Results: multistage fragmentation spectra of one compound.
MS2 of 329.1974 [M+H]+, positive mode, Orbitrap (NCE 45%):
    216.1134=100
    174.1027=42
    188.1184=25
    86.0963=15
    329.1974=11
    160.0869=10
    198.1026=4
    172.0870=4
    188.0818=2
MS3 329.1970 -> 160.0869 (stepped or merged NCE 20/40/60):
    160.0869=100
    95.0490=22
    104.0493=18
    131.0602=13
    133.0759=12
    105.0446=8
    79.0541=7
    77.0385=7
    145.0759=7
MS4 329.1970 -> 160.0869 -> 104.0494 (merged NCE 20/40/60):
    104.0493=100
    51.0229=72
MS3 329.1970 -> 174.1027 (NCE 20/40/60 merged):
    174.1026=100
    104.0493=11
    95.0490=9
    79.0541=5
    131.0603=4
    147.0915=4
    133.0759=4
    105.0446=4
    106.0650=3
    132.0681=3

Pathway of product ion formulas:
C18H25N4O2+ -(C9H15NO2)-> C9H10N3+ -(C2H4N2)-> C7H6N+
C18H25N4O2+ -(C8H13NO2)-> C10H12N3+
So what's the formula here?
C18H24N4O2
Connectivity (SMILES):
Cc1cc(C)c(C#N)c(N2CCOC(C(=O)N3CCCCC3)C2)n1
